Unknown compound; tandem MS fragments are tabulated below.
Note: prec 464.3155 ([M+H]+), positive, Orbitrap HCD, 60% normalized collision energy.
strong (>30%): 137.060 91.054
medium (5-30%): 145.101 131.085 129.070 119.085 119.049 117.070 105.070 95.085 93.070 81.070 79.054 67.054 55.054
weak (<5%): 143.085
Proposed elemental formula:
C30H41NO3
Identified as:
dopamine-C22:6
Structural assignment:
CCC=CCC=CCC=CCC=CCC=CCC=CCCC(=O)NCCc1ccc(O)c(O)c1
